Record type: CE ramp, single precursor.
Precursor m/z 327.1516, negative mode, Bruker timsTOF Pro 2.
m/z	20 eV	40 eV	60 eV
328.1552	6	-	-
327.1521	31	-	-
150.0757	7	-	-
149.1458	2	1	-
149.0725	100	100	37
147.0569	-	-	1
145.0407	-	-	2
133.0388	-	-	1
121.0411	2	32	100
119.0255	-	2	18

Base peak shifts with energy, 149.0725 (C8H9N2O-) first, then 121.0411 (C6H5N2O-) at the top of the ramp.
1. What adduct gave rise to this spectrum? [M-H]-
2. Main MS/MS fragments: 149.0725 C8H9N2O-; 121.0411 C6H5N2O-; 119.0255 C6H3N2O-
3. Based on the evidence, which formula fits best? C19H21FN2O2
4. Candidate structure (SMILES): CC(CC(=O)N1CCCc2cc[nH]c(=O)c21)Cc1cccc(F)c1
